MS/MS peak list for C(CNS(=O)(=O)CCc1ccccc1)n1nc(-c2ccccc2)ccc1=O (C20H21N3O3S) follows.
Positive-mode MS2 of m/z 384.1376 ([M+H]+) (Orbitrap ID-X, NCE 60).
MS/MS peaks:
30-100% | 105.0697, 199.0866
5-30% | 79.0540, 103.0541, 173.0711
0-5% | 95.0490, 130.0650, 154.0649, 171.0917
